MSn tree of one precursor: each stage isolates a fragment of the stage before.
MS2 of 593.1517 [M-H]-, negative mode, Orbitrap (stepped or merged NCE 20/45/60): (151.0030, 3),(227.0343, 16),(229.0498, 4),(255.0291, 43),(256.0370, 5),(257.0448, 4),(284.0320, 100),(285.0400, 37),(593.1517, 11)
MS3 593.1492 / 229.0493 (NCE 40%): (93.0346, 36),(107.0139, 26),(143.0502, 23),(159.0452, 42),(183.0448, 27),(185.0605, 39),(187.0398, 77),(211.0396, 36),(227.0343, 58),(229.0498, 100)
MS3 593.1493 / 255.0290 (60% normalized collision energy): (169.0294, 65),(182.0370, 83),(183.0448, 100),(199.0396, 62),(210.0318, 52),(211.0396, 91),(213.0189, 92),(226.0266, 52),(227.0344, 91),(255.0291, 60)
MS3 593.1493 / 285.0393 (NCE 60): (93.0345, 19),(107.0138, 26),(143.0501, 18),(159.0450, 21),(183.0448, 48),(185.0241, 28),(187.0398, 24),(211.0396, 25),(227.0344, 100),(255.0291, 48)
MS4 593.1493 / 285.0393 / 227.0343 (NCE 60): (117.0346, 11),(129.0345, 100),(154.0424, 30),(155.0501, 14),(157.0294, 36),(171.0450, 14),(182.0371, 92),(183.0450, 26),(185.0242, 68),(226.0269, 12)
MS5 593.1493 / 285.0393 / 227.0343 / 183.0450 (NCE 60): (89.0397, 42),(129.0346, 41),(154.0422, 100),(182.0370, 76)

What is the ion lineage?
C27H29O15-, minus C13H22O10 gives C14H7O5-
C27H29O15-, minus C12H20O9 gives C15H9O6-, minus C2H2O2 gives C13H7O4-, minus CO2 gives C12H7O2-
Formula: C27H30O15. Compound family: Phenylpropanoids and polyketides > Flavonoids > Flavonoid glycosides. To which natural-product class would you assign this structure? Shikimates and Phenylpropanoids > Flavonoids > Flavonols. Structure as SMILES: CC1OC(OCC2OC(Oc3c(-c4ccc(O)cc4)oc4cc(O)cc(O)c4c3=O)C(O)C(O)C2O)C(O)C(O)C1O. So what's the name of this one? Kaempferol 3-robinobioside. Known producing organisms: Ginkgo biloba, Camellia sinensis, Prunus avium, Morinda morindoides and 134 more.
